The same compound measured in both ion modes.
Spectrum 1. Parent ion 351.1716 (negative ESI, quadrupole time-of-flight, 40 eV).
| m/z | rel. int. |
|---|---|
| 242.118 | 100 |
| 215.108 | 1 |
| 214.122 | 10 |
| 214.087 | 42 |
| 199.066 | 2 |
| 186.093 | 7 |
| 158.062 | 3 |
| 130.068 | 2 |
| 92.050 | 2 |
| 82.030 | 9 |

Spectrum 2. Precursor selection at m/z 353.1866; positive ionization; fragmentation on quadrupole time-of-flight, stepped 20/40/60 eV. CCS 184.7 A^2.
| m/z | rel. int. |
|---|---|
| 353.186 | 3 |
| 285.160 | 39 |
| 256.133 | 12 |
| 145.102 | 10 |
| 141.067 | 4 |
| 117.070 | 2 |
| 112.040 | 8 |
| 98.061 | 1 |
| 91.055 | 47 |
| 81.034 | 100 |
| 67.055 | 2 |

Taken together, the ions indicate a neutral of 352.1789 from 351.1716 as [M-H]-, 352.1793 from 353.1866 as [M+H]+.
Q: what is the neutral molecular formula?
C21H24N2O3
Major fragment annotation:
from the [M-H]- precursor, 242.118 C15H16NO2-, 214.122 C14H16NO-, 214.087 C13H12NO2-, 186.093 C12H12NO-, 82.030 C4H4NO-
Give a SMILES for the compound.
O=C(NCC1(c2ccccc2)CCC1)C1CC(=O)N(Cc2ccco2)C1
